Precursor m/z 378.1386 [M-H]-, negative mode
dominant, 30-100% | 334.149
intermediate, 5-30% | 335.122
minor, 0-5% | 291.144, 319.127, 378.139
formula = C19H25NO5S
precursor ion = C19H24NO5S-
rdbe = 8
smiles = C1(C(=O)O)(C(=O)NC(C)c2ccc(S(=O)(=O)CC)cc2)CC2(CCC2)C1
name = 2-({1-[4-(ethanesulfonyl)phenyl]ethyl}carbamoyl)spiro[3.3]heptane-2-carboxylic acid
instrument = Bruker timsTOF Pro 2
collision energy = 20 eV
ccs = 197.9
